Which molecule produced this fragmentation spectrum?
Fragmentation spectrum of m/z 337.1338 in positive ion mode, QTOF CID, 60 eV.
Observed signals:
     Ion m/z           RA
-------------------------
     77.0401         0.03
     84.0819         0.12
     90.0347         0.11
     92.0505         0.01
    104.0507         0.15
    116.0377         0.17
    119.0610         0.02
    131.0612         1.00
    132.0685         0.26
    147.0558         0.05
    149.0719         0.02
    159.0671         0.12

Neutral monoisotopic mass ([M+H]+): 337.1338 - 1.0073 = 336.1265 Da
Of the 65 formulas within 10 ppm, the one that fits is C15H20N4O3S (+2.7 ppm, RDBE 8).
Going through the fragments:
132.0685 C8H8N2+, loss of C7H13N2O3S
131.0612 C8H7N2+, loss of C7H14N2O3S
116.0377 C7H4N2+, loss of C8H17N2O3S
90.0347 C6H4N+, loss of C9H17N3O3S
84.0819 C5H10N+, loss of C10H11N3O3S; tetrahydropyridinium (piperidine type)
Fragmentation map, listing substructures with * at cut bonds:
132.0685 *c1ccc2c(c1)ncn2C
131.0612 *c1ccc2c(c1)ncn2C
116.0377 *c1ccc2c(c1)ncn2*
84.0819 *C1CCCCN1*
Confirmed: CNC(=O)C1CCCCN1S(=O)(=O)c1ccc2c(c1)ncn2C (C15H20N4O3S).
The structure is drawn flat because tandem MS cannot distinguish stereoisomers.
